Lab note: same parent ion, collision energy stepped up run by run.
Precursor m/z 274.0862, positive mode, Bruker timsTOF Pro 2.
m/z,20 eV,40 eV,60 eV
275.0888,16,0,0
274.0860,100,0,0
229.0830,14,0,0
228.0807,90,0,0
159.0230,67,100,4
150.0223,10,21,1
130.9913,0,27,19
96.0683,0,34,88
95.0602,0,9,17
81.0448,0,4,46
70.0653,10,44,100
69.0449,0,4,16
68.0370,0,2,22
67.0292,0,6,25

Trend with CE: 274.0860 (C10H16N3O4S+) dominant early, 70.0653 (C4H8N+) dominant late.
Question: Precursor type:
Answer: [M+H]+
Question: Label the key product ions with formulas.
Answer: 228.0807 C9H14N3O2S+; 159.0230 C5H7N2O2S+; 150.0223 C4H8NO3S+; 130.9913 C3H3N2O2S+; 96.0683 C5H8N2+; 95.0602 C5H7N2+; 81.0448 C4H5N2+; 70.0653 C4H8N+
Question: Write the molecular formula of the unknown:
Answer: C10H15N3O4S
Question: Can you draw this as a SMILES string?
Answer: CCn1cc(S(=O)(=O)N2CCCC2C(=O)O)cn1
